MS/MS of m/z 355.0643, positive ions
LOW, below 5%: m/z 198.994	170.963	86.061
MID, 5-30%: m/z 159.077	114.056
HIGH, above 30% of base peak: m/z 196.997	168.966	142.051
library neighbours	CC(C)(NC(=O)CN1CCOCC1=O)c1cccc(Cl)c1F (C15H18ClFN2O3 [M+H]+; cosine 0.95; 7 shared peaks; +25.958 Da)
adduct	[M+H]+
formula	C15H19BrN2O3
groups	amide; lactam; benzene ring; morpholine; aryl bromide
smiles	CC(C)(NC(=O)CN1CCOCC1=O)c1ccccc1Br
instrument	Bruker timsTOF Pro 2
collision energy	20 eV
ccs	237.9
